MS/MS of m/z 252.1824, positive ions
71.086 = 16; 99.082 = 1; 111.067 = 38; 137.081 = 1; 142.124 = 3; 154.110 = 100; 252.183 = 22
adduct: [M+H]+
formula: C12H21N5O
fragments: 154.110 C6H12N5+, 111.067 C4H7N4+, 71.086 C5H11+
rdbe: 5
smiles: CCC(C)(C)C(=O)NC(C)c1nnnn1C1CC1
instrument: Bruker timsTOF Pro 2
collision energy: stepped 20/40/60 eV
